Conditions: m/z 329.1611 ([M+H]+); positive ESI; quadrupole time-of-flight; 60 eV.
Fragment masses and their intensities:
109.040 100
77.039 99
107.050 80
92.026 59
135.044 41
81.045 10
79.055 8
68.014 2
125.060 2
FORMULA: C17H20N4O3
SMILES: COc1cccc(C(=O)N2CCN(C(=O)c3nc[nH]c3C)CC2)c1
